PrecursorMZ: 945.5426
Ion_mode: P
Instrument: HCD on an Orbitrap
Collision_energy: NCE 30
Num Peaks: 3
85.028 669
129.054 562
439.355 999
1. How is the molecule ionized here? [M+H]+
2. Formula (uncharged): C48H80O18
3. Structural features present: alcohol; glycoside
4. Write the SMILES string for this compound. CC1OC(OC2C(COC3OC(CO)C(O)C(O)C3O)OC(OC3CCC4(C)C(CCC5(C)C4CC=C4C6CC(C)(C)CCC6(CO)C(O)CC45C)C3(C)CO)C(O)C2O)C(O)C(O)C1O
5. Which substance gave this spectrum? Nepasaikosaponin k
